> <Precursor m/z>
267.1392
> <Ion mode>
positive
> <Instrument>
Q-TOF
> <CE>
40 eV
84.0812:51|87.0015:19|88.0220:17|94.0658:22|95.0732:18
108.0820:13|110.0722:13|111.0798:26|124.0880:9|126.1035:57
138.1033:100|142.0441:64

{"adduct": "[M+H]+", "formula": "C11H18N6S", "smiles": "CCc1nsc(NCc2nnc(C(C)C)n2C)n1", "name": "3-ethyl-N-{[4-methyl-5-(propan-2-yl)-4H-1,2,4-triazol-3-yl]methyl}-1,2,4-thiadiazol-5-amine"}
